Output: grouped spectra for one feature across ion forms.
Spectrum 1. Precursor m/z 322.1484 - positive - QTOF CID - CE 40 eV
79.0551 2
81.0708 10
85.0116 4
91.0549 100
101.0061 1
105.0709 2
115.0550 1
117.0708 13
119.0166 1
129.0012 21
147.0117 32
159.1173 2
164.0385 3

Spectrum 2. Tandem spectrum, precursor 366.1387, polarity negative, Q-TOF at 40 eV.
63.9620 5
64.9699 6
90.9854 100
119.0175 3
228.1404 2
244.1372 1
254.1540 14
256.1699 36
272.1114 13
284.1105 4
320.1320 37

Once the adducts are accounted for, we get 321.1411 from 322.1484 as [M+H]+, 321.1405 from 366.1387 as [M+HCOO]-.
1. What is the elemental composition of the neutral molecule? C17H23NO3S
2. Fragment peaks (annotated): from the [M+HCOO]- precursor, 320.1320 C17H22NO3S-, 256.1699 C17H22NO-, 254.1540 C17H20NO-, 90.9854 C2H3O2S-, 64.9699 HO2S-
3. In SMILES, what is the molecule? c1ccccc1C1CCC(NC(=O)C2CCS(=O)(=O)C2)CC1
